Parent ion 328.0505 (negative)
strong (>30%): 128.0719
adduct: [M-H]-
neutral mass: 329.0585
candidate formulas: C10H15F3N3O2PS (+0.9 ppm), C13H19Cl2F2NS (-1.7 ppm), C15H17Cl2NO3 (-2.3 ppm), C10H13ClN7O2P (+6.3 ppm); 83 CHNOPSFCl formulas within 10 ppm
formula: C15H17Cl2NO3
precursor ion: C15H16Cl2NO3-
fragments: 128.0719 C6H10NO2-
smiles: O=C(O)C1CCN(C(=O)CCc2ccc(Cl)cc2Cl)CC1
instrument: Bruker timsTOF Pro 2
collision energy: 60 eV
ccs: 180.0
